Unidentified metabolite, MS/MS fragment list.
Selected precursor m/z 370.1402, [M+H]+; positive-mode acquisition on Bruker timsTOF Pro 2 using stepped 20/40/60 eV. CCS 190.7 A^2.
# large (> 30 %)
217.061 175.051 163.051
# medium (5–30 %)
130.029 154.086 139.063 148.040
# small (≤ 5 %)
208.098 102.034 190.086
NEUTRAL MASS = 369.1325
PRECURSOR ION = C19H20N3O5+
FRAGMENTS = 217.061 C11H9N2O3+; 175.051 C9H7N2O2+; 163.051 C8H7N2O2+
FORMULA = C19H19N3O5
RDBE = 12
GROUPS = amide, methoxy, benzene ring
SMILES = COc1ccc(OC)c(NC(=O)CCn2[nH]c(=O)c3ccccc3c2=O)c1
